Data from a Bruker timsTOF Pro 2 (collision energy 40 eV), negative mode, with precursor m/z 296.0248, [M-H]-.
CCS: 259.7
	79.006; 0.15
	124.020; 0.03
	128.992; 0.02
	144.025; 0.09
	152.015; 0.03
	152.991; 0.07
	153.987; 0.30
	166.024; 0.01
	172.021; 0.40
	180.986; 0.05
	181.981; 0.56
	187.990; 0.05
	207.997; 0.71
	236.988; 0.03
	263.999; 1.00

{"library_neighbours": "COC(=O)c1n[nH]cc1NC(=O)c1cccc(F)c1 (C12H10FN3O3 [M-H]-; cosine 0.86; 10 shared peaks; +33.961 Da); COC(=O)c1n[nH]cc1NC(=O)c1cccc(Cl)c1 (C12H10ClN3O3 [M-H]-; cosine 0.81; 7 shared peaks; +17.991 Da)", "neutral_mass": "297.0316", "candidate_formulas": "C12H9ClFN3O3 (+1.4 ppm), C9H15NO6S2 (-6.7 ppm), C12H9ClF5N (-7.7 ppm); 60 CHNOPSFCl formulas within 10 ppm", "formula": "C12H9ClFN3O3", "neutral_losses": "CH4O (methanol) to 263.999", "smiles": "COC(=O)c1[nH]ncc1NC(=O)c1ccc(F)c(Cl)c1", "name": "methyl 4-(3-chloro-4-fluorobenzamido)-1H-pyrazole-3-carboxylate"}
